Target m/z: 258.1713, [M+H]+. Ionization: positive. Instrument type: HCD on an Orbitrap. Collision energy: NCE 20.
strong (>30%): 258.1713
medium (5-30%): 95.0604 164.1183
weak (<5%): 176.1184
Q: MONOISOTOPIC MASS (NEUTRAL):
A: 257.1640
Q: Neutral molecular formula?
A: C14H19N5
Q: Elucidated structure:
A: c12nc(C)nc(NCc3cnn(C)c3)c1CCCC2
